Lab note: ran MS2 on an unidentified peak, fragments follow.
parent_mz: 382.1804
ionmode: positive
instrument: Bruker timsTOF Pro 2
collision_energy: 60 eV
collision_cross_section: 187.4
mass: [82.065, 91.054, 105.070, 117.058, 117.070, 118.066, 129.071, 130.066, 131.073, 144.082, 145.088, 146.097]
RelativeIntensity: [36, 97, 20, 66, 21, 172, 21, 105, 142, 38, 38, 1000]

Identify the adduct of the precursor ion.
[M+H]+
Formula:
C18H27N3O4S
What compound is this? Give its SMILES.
CN1CCCc2ccc(S(=O)(=O)N3CCC(C(=O)NCCO)CC3)cc21
